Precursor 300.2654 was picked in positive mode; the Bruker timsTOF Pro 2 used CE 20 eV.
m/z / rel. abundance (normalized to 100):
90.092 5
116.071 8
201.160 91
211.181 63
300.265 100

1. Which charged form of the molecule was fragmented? [M+H]+
2. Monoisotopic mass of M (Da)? 299.2573
3. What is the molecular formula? C16H33N3O2
4. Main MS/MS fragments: 211.181 C12H23N2O+, 201.160 C10H21N2O2+, 116.071 C5H10NO2+, 90.092 C4H12NO+
5. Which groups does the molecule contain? alcohol, tertiary amine, urea
6. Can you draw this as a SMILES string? CC(C)C(CNC(=O)N(C)C(C)CO)N1CCCCCC1
